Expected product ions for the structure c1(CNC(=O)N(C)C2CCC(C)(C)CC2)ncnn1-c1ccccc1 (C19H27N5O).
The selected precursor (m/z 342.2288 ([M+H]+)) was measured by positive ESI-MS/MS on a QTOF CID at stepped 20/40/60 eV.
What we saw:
strong (>30%): 201.078 [C10H9N4O+] 158.072 [C9H8N3+] 142.160 [C9H20N+]
medium (5-30%): 131.061 111.117 [C8H15+] 342.229 [C19H28N5O+] 69.071 [C5H9+]
weak (<5%): 104.050 77.039 [C6H5+] 117.058
